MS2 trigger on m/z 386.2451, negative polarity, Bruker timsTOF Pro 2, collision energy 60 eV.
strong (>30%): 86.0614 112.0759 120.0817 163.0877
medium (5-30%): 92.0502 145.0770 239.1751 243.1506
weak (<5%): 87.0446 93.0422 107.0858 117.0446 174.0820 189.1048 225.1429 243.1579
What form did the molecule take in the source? [M-H]-. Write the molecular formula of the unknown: C22H33N3O3. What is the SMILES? CC(C)C(=O)NC1CCOC2(CCN(C(=O)c3cc4c([nH]3)CCCC4)CC2)C1.
